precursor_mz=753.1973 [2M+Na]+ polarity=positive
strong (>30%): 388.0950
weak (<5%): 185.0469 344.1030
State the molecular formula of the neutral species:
C16H19N3O5S
Which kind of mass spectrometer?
Bruker timsTOF Pro 2
Collision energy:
20 eV
Collision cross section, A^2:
263.6
